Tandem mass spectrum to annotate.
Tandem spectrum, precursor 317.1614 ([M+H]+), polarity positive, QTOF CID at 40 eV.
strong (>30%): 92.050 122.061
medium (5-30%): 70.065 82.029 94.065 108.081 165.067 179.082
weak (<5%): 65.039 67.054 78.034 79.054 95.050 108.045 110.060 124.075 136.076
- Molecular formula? C16H20N4O3
- What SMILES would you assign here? COc1ncccc1CNC(=O)N1CCCC1c1cc(C)no1
